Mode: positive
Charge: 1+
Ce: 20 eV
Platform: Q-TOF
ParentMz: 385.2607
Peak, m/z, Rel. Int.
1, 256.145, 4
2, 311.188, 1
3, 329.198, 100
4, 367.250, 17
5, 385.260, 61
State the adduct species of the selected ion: [M+H]+
Elemental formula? C22H32N4O2
Substructures: amide; alcohol; pyridine; pyrrolidine; pyrazole
Compound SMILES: CC(C)(C)n1nc(C)c2c(C(=O)N3CCCC3C(C)(C)O)cc(C3CC3)nc21
